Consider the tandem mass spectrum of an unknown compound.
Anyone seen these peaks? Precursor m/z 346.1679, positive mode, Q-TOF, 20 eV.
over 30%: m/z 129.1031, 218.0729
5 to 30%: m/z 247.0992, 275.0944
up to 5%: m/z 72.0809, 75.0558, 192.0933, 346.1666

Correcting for [M+H]+, the parent compound comes out at 346.1679 - 1.0073 = 345.1606 Da.
Got 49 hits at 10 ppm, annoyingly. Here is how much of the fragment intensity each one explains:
C18H24N3O2P 0.0 ppm, 100%
C19H24ClN3O -0.5 ppm, 100%
C17H20FN5O2 +1.5 ppm, 100%
C20H19N5O +4.8 ppm, 100%
Both C17H20FN5O2 and C20H19N5O annotate the same product ions, yet the formula is C17H20FN5O2 (+1.5 ppm, RDBE 10).
Interpreting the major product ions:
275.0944 C13H12FN4O2+, loss of C4H9N
247.0992 C12H12FN4O+, loss of C5H9NO
218.0729 C11H9FN3O+, loss of C6H12N2O
192.0933 C10H11FN3+, loss of C7H10N2O2
129.1031 C6H13N2O+, loss of C11H8FN3O
Cleaved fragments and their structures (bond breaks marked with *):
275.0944 *C(=O)CNC(=O)Nc1cc(C)n(-c2cccc(F)c2)n1
247.0992 *CNC(=O)Nc1cc(C)n(-c2cccc(F)c2)n1
218.0729 *C(=O)Nc1cc(C)n(-c2cccc(F)c2)n1
192.0933 *Nc1cc(C)n(-c2cccc(F)c2)n1
Pretty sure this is Cc1cc(NC(=O)NCC(=O)NCC2CC2)nn1-c1cccc(F)c1 - formula checks out as C17H20FN5O2.
